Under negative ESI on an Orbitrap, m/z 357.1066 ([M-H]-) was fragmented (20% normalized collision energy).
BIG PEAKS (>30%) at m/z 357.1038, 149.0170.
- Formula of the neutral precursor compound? C22H18N2OS
- What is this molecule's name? IGS-1.76
- Best-matching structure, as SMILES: c1cccc2sc(NC(=O)CC(c3ccccc3)c3ccccc3)nc12
